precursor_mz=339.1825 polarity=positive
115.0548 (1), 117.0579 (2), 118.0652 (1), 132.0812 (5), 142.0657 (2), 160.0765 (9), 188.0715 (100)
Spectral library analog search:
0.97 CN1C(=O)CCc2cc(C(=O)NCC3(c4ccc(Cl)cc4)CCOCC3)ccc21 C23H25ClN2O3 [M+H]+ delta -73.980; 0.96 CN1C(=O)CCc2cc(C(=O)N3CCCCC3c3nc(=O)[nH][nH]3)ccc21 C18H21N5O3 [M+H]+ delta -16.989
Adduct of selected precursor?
[M+H]+
Neutral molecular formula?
C19H22N4O2
Proposed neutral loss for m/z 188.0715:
C8H13N3
Top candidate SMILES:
Cc1ccc(NC(=O)c2ccc3c(c2)CCC(=O)N3C)c(N(C)C)n1
So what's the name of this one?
N-[2-(dimethylamino)-6-methylpyridin-3-yl]-1-methyl-2-oxo-1,2,3,4-tetrahydroquinoline-6-carboxamide
Which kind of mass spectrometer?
Bruker timsTOF Pro 2
Energy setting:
40 eV
Collision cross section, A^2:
191.6
